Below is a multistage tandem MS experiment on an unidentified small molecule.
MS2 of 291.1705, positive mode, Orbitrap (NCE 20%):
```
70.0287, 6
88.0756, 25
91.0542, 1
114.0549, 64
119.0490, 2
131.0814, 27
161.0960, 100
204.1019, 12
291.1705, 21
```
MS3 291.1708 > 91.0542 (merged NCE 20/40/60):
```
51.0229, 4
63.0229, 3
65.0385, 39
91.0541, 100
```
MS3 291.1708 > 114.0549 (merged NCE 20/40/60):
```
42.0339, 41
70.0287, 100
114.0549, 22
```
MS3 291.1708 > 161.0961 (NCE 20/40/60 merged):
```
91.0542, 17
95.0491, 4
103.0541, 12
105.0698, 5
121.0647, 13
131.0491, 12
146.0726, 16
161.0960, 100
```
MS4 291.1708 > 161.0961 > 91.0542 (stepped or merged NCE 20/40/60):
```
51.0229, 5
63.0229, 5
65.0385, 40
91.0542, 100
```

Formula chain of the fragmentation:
C16H23N2O3+ -(C9H16N2O3)-> C7H7+
C16H23N2O3+ -(C11H15NO)-> C5H8NO2+
C16H23N2O3+ -(C5H10N2O2)-> C11H13O+ -(C4H6O)-> C7H7+
{"adduct": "[M+H]+", "formula": "C16H22N2O3", "smiles": "COc1ccccc1C1(CNC(=O)N2CCOCC2)CC1"}
